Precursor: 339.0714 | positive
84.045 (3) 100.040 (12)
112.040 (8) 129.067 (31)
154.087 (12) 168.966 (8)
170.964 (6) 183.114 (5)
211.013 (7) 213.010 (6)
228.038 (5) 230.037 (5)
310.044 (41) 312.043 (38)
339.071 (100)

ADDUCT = [M+H]+
NEUTRAL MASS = 338.0630
FORMULA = C15H19BrN2O2
FRAGMENTS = 310.044 C14H17BrNO2+; 228.038 C10H15BrN+; 211.013 C10H12Br+; 183.114 C9H15N2O2+; 154.087 C8H12NO2+; 129.067 C5H9N2O2+; 112.040 C5H6NO2+; 100.040 C4H6NO2+
NAME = N-[2-(3-bromophenyl)-2-methylpropyl]-5-oxopyrrolidine-3-carboxamide
SMILES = CC(C)(CNC(=O)C1CNC(=O)C1)c1cccc(Br)c1
INSTRUMENT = Bruker timsTOF Pro 2
COLLISION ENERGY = 20 eV
CCS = 164.7
